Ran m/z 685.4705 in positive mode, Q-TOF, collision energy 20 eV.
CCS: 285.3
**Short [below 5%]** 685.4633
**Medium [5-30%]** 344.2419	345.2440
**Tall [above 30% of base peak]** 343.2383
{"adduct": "[2M+H]+", "neutral_mass": "342.2307", "formula": "C21H30N2O2", "fragments": "343.2383 C21H31N2O2+"}
